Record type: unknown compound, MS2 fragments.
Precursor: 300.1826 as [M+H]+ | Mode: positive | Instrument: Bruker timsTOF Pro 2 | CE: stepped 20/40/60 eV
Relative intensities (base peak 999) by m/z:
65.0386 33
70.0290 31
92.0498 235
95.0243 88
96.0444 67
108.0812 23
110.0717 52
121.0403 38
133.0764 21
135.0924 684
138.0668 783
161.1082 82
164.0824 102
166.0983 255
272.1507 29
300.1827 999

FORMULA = C16H21N5O
SMILES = CCOc1ccnc(N2CCN(c3cccc(C)n3)CC2)n1
